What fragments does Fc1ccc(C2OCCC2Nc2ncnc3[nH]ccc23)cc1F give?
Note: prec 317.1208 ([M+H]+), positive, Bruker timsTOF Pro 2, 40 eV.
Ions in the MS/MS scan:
strong (>30%): 127.036 135.068
medium (5-30%): 118.041 133.045 141.016 145.046 153.052 155.031 164.044 165.052 183.062 246.084 283.080 284.087 287.111 299.111 317.123
weak (<5%): 108.057 134.072 270.084
Ion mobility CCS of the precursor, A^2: 170.7
